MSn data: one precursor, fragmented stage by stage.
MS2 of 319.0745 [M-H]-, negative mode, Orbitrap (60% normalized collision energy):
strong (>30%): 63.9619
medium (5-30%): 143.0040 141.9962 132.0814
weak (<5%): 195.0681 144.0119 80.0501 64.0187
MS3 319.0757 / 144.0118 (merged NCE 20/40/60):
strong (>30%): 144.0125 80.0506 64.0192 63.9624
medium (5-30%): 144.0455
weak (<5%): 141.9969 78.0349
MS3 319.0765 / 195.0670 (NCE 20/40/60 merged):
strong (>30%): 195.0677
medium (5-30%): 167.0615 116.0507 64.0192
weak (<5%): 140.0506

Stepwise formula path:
C15H15N2O4S-, minus C10H9NO2 gives C5H6NO2S-
{"formula": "C15H16N2O4S", "smiles": "Cn1cc(S(=O)(=O)N2CCCc3ccccc32)cc1C(=O)O"}
